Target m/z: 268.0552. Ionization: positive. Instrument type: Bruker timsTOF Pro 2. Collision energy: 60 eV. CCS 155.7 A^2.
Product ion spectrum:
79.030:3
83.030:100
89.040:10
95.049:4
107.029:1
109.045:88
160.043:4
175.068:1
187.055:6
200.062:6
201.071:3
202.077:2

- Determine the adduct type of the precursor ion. [M+H]+
- What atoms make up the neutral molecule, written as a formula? C11H10FN3O2S
- In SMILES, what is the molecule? c1cc(C)c(F)cc1S(=O)(=O)Nc1ncccn1
